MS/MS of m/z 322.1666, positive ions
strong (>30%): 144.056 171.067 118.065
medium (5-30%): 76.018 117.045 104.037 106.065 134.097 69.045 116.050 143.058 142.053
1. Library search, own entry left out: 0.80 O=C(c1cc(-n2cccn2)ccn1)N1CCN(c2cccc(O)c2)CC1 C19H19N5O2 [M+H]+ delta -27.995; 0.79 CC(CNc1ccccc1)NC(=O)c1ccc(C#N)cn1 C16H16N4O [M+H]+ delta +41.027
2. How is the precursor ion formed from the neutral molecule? [M+H]+
3. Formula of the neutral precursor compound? C18H19N5O
4. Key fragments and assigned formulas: 171.067 C9H7N4+; 144.056 C8H6N3+; 118.065 C8H8N+; 117.045 C7H5N2+; 76.018 C5H2N+
5. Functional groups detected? amide, aniline nitrogen, benzene ring, pyridine, pyrazole
6. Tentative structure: CC(CNc1ccccc1)NC(=O)c1cc(-n2cccn2)ccn1
7. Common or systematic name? N-[1-(phenylamino)propan-2-yl]-4-(1H-pyrazol-1-yl)pyridine-2-carboxamide
8. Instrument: Bruker timsTOF Pro 2
9. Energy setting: 60 eV
10. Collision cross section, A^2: 182.2
